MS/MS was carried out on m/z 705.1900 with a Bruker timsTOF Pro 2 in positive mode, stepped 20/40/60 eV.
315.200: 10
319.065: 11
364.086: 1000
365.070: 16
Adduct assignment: [2M+Na]+. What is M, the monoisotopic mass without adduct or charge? 341.0987. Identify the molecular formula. C15H14F3N3O3.
